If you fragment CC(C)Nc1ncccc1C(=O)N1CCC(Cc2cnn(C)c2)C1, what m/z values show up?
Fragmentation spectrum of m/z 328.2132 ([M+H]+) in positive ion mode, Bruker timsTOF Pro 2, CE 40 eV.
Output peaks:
93.045 (9, C5H5N2+), 121.040 (45, C6H5N2O+), 123.056 (4, C6H7N2O+), 145.077 (100, C9H9N2+), 163.087 (54, C9H11N2O+), 166.134 (12, C9H16N3+)
